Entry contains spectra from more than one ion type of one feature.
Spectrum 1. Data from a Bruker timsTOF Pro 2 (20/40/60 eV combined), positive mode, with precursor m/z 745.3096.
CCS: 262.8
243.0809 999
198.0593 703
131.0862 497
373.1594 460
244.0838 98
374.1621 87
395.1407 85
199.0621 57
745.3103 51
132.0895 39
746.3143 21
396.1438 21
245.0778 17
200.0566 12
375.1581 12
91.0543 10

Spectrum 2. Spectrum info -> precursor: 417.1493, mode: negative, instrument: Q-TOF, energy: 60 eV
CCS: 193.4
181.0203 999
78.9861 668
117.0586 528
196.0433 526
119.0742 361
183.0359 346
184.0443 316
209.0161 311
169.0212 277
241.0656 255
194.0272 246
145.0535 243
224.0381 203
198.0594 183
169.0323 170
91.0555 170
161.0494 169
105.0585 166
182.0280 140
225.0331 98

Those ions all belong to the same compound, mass 372.1512 from 745.3096 as [2M+H]+; 372.1511 from 417.1493 as [M+HCOO]-.
Question: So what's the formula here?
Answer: C20H24N2O3S
Question: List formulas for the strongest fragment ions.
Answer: from the [M+HCOO]- precursor, 196.0433 C9H10NO2S-, 181.0203 C8H7NO2S-, 119.0742 C8H9N-, 117.0586 C8H7N-, 78.9861 CH3O2S-
Question: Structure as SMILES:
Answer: c1cc(C)c(NCC(=O)NC2CCCc3ccccc32)cc1S(C)(=O)=O
